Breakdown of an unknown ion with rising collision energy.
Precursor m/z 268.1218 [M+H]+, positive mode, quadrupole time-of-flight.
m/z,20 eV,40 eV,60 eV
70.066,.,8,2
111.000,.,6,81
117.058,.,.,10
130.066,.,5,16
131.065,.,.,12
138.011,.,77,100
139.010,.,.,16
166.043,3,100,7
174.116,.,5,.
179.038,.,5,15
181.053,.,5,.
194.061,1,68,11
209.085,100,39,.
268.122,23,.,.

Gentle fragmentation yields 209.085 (C11H14ClN2+) as the main ion, while stronger fragmentation makes 138.011 (C7H5ClN+) the main ion.
{"fragments": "209.085 C11H14ClN2+; 179.038 C9H8ClN2+; 166.043 C9H9ClN+; 138.011 C7H5ClN+; 130.066 C9H8N+; 117.058 C8H7N+; 111.000 C6H4Cl+", "formula": "C13H18ClN3O", "smiles": "NC(=O)CCN1CCN(c2ccccc2Cl)CC1"}
